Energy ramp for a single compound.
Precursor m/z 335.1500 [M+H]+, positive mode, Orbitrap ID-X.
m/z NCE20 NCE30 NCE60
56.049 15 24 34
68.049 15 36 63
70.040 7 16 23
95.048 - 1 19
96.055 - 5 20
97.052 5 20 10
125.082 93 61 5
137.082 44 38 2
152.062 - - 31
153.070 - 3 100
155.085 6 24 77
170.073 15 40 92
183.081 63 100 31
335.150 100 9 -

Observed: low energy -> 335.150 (C19H19N4O2+) base peak; high energy -> 153.070 (C12H9+) base peak.
Fragments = 183.081 C13H11O+; 170.073 C12H10O+; 155.085 C12H11+; 153.070 C12H9+; 152.062 C12H8+; 137.082 C6H9N4+; 125.082 C5H9N4+; 97.052 C5H7NO+
Formula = C19H18N4O2
Smiles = O=C(COc1ccc(-c2ccccc2)cc1)N1CC(n2nccn2)C1
